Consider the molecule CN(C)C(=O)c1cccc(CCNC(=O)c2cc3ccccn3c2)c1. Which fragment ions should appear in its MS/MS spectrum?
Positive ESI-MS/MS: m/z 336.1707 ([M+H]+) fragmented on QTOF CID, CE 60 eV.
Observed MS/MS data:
m/z  abundance  Ion
77.0397  131  C6H5+
89.0393  241  C7H5+
91.0548  75  C7H7+
103.0548  343  C8H7+
116.0501  999  C8H6N+
118.0657  212  C8H8N+
131.0501  89  C9H7O+
144.0451  446  C9H6NO+
204.0818  126
217.0892  107
218.0955  69
271.0872  95  C18H11N2O+
